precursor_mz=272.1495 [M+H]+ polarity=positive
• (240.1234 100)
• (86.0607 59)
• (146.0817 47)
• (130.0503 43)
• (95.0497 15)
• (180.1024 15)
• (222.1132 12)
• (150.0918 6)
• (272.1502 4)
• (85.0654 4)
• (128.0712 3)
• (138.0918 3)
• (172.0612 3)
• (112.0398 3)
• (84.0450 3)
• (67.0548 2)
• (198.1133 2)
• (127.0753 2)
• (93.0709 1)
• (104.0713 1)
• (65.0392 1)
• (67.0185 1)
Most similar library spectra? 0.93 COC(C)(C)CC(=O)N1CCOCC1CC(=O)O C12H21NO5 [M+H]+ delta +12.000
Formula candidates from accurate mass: C13H21NO5 (+0.9 ppm), C11H23F2NO2S (+1.7 ppm), C14H17N5O (-4.0 ppm), C11H18FN5O2 (-8.2 ppm); 12 CHNOPSFCl formulas within 10 ppm
What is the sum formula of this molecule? C13H21NO5
Report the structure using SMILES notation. COC1(CC(=O)N2CCOCC2CC(=O)O)CCC1
Structure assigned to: 2-{4-[2-(1-methoxycyclobutyl)acetyl]morpholin-3-yl}acetic acid
MS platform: Bruker timsTOF Pro 2
Which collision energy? stepped 20/40/60 eV
CCS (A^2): 158.5
